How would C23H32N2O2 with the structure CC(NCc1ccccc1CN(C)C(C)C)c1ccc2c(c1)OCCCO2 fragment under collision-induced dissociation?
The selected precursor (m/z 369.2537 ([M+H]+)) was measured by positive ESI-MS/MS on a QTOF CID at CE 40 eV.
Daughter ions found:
91.055 / 0.04;
119.050 / 0.06;
149.061 / 0.15;
176.144 / 0.03;
177.092 / 1.00
